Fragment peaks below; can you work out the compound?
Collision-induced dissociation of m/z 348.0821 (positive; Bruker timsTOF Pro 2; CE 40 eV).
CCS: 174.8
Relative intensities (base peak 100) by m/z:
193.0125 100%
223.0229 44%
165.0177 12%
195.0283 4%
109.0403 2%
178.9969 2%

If [M+H]+ is correct, the neutral compound is 348.0821 - 1.0073 = 347.0748 Da.
Accurate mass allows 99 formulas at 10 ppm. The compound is C16H14FN3O3S (+2.4 ppm, 11 rings plus double bonds).
With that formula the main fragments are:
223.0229 C11H8FO2S+, loss of C5H7N3O
195.0283 C10H8FOS+, loss of C6H7N3O2
193.0125 C10H6FOS+, loss of C6H9N3O2
165.0177 C9H6FS+, loss of C7H9N3O3
Putative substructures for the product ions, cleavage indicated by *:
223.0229 *Cc1c(C(=O)OC)sc2cccc(F)c12
195.0283 *Cc1c(C(*)=O)sc2cccc(F)c12
193.0125 *Cc1c(C(*)=O)sc2cccc(F)c12
165.0177 *Cc1c(*)sc2cccc(F)c12
Verdict: COC(=O)c1sc2cccc(F)c2c1CNC(=O)c1nccn1C (formula C16H14FN3O3S).
